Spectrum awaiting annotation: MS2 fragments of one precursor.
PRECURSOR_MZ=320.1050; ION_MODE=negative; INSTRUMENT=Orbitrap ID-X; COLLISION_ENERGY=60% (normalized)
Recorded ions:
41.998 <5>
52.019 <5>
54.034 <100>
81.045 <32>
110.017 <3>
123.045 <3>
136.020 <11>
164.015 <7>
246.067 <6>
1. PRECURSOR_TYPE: [M-H]-
2. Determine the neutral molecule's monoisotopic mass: 321.1125
3. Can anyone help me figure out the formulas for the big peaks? 246.067 C15H8N3O-, 81.045 C4H5N2-, 54.034 C3H4N-
4. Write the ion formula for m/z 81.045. C4H5N2-
5. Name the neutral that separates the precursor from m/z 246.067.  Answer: FH7O3
6. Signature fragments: 41.998 = cyanate
7. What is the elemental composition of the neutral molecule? C15H16FN3O4
8. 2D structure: COc1ccc(C(C)NC(=O)c2c(C(=O)O)cnn2C)cc1F
